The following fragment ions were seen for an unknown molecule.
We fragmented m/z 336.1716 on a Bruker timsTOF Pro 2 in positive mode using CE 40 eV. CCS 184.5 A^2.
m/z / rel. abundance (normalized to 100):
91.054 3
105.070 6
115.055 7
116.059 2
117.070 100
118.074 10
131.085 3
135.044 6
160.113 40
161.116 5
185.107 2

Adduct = [M+H]+
Formula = C20H21N3O2
Smiles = COc1ccc(-c2nc(CN3CCCc4ccccc4C3)no2)cc1
